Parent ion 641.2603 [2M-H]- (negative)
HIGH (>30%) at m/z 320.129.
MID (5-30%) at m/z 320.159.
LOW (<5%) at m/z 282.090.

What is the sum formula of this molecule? C16H15N7O. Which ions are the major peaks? 320.129 C16H14N7O-. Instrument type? Bruker timsTOF Pro 2. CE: 20 eV. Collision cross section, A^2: 244.4.
